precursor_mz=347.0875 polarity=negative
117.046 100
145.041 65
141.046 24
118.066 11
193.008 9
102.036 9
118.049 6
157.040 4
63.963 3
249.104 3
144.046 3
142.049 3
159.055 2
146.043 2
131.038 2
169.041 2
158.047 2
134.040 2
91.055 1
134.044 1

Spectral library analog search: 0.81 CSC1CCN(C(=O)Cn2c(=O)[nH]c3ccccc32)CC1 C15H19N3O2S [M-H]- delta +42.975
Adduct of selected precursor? [M-H]-
Candidate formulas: C17H17FN2O3S (+1.1 ppm), C12H21ClN6S2 (-2.8 ppm), C14H21ClF4OS (+2.9 ppm), C17H12N6O3 (-6.6 ppm), C9H18F2N4O6S (+9.4 ppm); 109 CHNOPSFCl formulas within 10 ppm
Give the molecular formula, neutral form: C17H17FN2O3S
What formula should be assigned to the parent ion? C17H16FN2O3S-
Which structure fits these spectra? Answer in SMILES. N#Cc1ccc(F)c(CS(=O)(=O)NC(CO)Cc2ccccc2)c1
Which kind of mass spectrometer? Bruker timsTOF Pro 2
Which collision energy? 40 eV
Collision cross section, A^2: 177.6
